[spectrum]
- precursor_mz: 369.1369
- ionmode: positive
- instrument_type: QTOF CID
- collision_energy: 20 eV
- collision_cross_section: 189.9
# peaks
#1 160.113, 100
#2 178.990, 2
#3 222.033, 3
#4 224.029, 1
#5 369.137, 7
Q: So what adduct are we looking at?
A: [M+H]+
Q: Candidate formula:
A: C21H21ClN2O2
Q: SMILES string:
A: CN(Cc1ccccc1N1CCCC1)C(=O)c1cc2cc(Cl)ccc2o1
